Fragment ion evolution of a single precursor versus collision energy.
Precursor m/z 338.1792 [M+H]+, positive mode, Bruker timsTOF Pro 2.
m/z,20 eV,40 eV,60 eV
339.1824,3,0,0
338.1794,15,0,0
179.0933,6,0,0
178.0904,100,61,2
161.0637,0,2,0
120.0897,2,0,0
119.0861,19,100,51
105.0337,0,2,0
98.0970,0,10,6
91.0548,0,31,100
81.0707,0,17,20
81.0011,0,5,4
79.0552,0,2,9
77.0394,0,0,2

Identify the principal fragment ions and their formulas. 178.0904 C7H16NO2S+; 119.0861 C9H11+; 98.0970 C6H12N+; 81.0707 C6H9+. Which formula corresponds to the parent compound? C18H27NO3S. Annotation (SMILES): CC(C)(CC(=O)NC1CCCCC1S(C)(=O)=O)c1ccccc1.
